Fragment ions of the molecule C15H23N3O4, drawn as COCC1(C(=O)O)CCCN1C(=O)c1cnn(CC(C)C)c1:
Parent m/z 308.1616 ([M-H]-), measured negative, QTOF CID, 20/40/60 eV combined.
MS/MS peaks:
strong (>30%): 308.1627 [C15H22N3O4-] 232.1456 [C13H18N3O-] 205.1347 [C12H17N2O-]
medium (5-30%): 230.1299 [C13H16N3O-] 176.0833 [C9H10N3O-] 122.0608 [C7H8NO-] 82.0670 [C5H8N-]
CCS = 173.0
